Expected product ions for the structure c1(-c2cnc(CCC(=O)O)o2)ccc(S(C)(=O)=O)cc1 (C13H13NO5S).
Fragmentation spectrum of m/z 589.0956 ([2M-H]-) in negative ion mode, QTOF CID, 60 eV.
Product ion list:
strong (>30%): 222.024 [C10H8NO3S-]
medium (5-30%): 143.037 180.013 [C8H6NO2S-] 155.017 [C7H7O2S-]
weak (<5%): 294.045 [C13H12NO5S-] 208.044 [C10H10NO2S-]
CCS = 216.4
